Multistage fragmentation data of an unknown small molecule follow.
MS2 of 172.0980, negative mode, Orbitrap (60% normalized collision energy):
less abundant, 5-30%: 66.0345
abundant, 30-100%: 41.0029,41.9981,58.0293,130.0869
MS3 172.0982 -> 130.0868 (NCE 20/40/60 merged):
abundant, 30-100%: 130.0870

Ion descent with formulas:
C8H14NO3- -(C2H2O)-> C6H12NO2-
1. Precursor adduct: [M-H]-
2. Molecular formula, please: C8H15NO3
3. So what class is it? Amino acids, peptides, and analogues
4. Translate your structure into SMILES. CC(=O)NC(CC(C)C)C(=O)O
5. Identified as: N-Acetyl-L-leucine
6. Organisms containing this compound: Phaseolus vulgaris, Mus musculus
